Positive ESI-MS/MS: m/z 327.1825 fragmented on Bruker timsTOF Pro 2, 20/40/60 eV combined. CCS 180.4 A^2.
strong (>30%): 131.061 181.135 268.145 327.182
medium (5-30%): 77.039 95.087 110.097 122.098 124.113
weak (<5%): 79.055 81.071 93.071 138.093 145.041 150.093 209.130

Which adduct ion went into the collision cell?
[M+H]+
Mass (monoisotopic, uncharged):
326.1743
Give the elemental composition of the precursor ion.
C18H23N4O2+
For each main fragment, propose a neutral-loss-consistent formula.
268.145 C16H18N3O+; 181.135 C10H17N2O+; 131.061 C8H7N2+
What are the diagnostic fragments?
77.039 = phenyl
Empirical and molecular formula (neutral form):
C18H22N4O2
Groups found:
amide, tertiary amine, benzene ring, pyrrolidine
Molecular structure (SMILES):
CNC(=O)CN1CC2CCCC2(c2nc(-c3ccccc3)no2)C1
